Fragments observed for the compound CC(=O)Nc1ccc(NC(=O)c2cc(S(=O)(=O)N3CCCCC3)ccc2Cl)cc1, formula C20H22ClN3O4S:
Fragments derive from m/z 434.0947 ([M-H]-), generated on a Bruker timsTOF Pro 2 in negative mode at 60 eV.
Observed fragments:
133.041, 100 C7H5N2O-
175.052, 49 C9H7N2O2-
105.046, 18 C6H5N2-
159.022, 2
250.076, 2
